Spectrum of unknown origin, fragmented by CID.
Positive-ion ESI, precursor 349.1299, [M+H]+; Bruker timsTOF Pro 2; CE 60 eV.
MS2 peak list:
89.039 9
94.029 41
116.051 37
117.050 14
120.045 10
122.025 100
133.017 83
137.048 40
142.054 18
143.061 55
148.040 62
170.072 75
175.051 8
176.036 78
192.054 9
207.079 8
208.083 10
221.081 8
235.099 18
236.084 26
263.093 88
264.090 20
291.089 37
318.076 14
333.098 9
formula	C19H16N4O3
groups	methoxy, benzene ring, pyrazole, pyrimidine
smiles	COc1cc(OC)c2ncnc(Oc3ccc(-n4cccn4)cc3)c2c1
